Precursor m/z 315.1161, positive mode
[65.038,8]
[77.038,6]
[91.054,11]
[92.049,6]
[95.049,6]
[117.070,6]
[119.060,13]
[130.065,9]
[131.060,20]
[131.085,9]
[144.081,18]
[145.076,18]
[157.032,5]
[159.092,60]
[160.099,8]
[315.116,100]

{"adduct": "[M+H]+", "candidate_formulas": "C17H18N2O2S (-0.2 ppm), C16H20ClFO3 (+1.0 ppm), C14H22ClF3S (+1.7 ppm), C12H21F2O5P (-2.0 ppm); 25 CHNOPSFCl formulas within 5 ppm", "formula": "C17H18N2O2S", "fragments": "160.099 C10H12N2+, 159.092 C10H11N2+, 145.076 C9H9N2+, 144.081 C10H10N+, 131.060 C8H7N2+, 130.065 C9H8N+, 119.060 C7H7N2+, 91.054 C7H7+", "diagnostic_ions": "77.038 = phenyl", "smiles": "Cc1ccc(S(=O)(=O)NN=C(c2ccccc2)C2CC2)cc1", "instrument": "Orbitrap ID-X, MSn scans merged into one pseudo-MS2", "collision_energy": "stepped or merged NCE 20/30/40/60"}
